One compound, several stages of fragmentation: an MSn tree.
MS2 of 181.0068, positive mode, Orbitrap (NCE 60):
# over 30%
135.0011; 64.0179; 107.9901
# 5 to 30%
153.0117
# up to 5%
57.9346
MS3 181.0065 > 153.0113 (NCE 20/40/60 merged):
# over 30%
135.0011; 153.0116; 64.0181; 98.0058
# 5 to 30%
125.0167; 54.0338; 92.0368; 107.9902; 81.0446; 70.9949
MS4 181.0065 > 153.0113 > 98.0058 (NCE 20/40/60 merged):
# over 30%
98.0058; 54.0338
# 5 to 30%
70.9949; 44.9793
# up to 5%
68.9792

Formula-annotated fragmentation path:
C7H5N2O2S+ -(CO)-> C6H5N2OS+ -(C2HNO)-> C4H4NS+
Which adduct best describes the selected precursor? [M+H]+
Give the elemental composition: C7H4N2O2S
Give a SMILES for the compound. O=C(O)c1ncnc2sccc12
